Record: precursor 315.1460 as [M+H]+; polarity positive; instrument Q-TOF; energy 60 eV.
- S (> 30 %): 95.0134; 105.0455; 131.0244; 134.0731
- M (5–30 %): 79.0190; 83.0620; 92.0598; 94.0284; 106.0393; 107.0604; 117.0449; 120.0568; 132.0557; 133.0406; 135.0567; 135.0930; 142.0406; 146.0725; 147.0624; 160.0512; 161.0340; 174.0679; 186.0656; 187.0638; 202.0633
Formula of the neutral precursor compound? C16H18N4O3
What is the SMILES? CC(C)C(=O)N1CCN(c2oc(-c3ccco3)nc2C#N)CC1
